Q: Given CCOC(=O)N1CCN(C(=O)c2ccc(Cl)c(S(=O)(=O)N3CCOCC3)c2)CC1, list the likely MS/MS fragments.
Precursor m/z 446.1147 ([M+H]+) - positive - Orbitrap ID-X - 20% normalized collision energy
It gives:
above 30% of base peak	288.0093 [C11H11ClNO4S+], 306.0197, 418.0834 [C16H21ClN3O6S+], 446.1146 [C18H25ClN3O6S+]
5-30%	84.0439 [C4H6NO+], 85.0517 [C4H7NO+], 186.9612 [C7H4ClO2S+], 301.0408 [C12H14ClN2O3S+], 374.0930 [C15H21ClN3O4S+], 400.0725 [C16H19ClN3O5S+]
below 5%	317.0363 [C12H14ClN2O4S+], 336.1105
